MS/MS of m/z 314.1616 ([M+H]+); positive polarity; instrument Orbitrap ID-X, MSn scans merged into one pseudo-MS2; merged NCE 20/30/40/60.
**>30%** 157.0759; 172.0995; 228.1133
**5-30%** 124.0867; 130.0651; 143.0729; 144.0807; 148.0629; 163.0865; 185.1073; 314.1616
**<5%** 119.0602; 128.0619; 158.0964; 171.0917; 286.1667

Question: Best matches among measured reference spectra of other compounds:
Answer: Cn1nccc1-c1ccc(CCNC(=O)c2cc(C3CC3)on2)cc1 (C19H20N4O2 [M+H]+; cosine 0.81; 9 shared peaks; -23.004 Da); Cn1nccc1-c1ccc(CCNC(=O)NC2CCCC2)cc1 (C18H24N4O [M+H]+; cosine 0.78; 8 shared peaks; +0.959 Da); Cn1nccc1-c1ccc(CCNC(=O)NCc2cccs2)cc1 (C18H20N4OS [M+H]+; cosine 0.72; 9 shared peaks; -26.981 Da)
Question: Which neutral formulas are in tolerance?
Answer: C8H21ClFN9O (+0.5 ppm), C16H19N5O2 (+1.4 ppm), C13H20FN5O3 (-2.2 ppm), C16H27NOS2 (+2.9 ppm), C14H24N3O3P (-3.8 ppm); 12 CHNOPSFCl formulas within 5 ppm
Question: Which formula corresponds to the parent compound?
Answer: C16H19N5O2
Question: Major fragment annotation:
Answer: 228.1133 C13H14N3O+, 185.1073 C12H13N2+, 172.0995 C11H12N2+, 157.0759 C10H9N2+, 130.0651 C9H8N+
Question: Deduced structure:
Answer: Cn1nccc1-c1ccc(CCNC(=O)N2CCNC2=O)cc1
